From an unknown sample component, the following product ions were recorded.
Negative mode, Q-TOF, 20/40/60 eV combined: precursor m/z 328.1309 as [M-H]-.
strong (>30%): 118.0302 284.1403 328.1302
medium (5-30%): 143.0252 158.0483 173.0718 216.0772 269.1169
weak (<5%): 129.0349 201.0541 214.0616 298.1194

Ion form [M-H]-; neutral M computed as 328.1309 + 1.0073 = 329.1382.
Got 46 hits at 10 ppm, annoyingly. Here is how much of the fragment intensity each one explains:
C10H19N9O2S -0.2 ppm, 99%
C17H19N3O4 +1.9 ppm, 100%
C13H23F3NO3P +4.3 ppm, 69%
C12H20ClN7O2 +4.5 ppm, 94%
C11H20N7O3P +5.0 ppm, 100%
Candidate C17H19N3O4 preferred (+1.9 ppm, RDBE 10); candidates such as C11H20N7O3P achieve the same coverage only with more heteroatom kinds.
My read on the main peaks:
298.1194 C16H16N3O3-, loss of formaldehyde (CH2O)
284.1403 C16H18N3O2-, loss of carbon dioxide (CO2)
216.0772 C11H10N3O2-, loss of C6H8O2
173.0718 C10H9N2O-, loss of C7H9NO3
158.0483 C9H6N2O-, loss of C8H12NO3
118.0302 C7H4NO-, loss of C10H14N2O3
Our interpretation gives 1-[3-(4-methoxyphenyl)-1H-pyrazole-5-carbonyl]-3-methylpyrrolidine-3-carboxylic acid (C17H19N3O4): n1[nH]c(C(=O)N2CCC(C)(C(=O)O)C2)cc1-c1ccc(OC)cc1
